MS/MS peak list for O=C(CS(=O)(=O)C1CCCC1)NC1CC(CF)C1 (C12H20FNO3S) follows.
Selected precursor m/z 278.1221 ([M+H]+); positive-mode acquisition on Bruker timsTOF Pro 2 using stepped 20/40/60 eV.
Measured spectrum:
65.0386 3
67.0543 30
69.0700 5
81.0695 5
83.0857 5
84.0446 25
84.0813 6
85.0521 15
87.0607 22
105.9961 10
109.0643 5
124.0068 33
145.0897 3
146.0984 100
150.0391 4
192.0497 26
192.0698 35
194.0661 3
210.0596 37
278.1219 35
Ion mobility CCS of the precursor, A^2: 164.5
